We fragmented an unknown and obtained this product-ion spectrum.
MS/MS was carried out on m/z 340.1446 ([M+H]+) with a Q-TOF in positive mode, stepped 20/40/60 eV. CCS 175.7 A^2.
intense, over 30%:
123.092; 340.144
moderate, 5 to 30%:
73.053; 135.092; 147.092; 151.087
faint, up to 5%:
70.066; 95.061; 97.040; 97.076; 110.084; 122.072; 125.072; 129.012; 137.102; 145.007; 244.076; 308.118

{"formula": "C14H21N5O3S", "smiles": "COC1CC(c2nc(C)c(C)[nH]2)N(S(=O)(=O)c2ccnn2C)C1"}
